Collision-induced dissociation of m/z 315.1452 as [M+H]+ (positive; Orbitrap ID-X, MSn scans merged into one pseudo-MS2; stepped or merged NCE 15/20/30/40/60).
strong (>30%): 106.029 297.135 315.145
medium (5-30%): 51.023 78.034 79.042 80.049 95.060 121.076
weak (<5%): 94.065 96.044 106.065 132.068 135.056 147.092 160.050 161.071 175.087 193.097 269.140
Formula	C16H18N4O3
Fragments	297.135 C16H17N4O2+; 106.029 C6H4NO+; 78.034 C5H4N+
Groups	carboxylic acid; amide; pyridine; piperidine; pyrazole
Smiles	Cn1cc(C2CC(C(=O)O)CN(C(=O)c3ccncc3)C2)cn1
